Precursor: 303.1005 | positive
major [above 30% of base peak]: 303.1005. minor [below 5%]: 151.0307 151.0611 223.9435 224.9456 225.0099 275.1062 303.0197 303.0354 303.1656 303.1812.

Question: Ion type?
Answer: [M+H]+
Question: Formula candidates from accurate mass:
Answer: C10H20F2N2O2S2 (-0.7 ppm), C15H15ClN4O (-0.7 ppm), C15H23ClS2 (+0.8 ppm), C7H19ClN6O3S (+1.4 ppm); 28 CHNOPSFCl formulas within 5 ppm
Question: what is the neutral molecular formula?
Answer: C15H15ClN4O
Question: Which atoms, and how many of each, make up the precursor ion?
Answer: C15H16ClN4O+
Question: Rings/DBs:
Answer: 10
Question: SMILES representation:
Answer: O=C(N1CCn2ncnc2C1)C1(c2cccc(Cl)c2)CC1
Question: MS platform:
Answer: Orbitrap ID-X
Question: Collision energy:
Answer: NCE 15
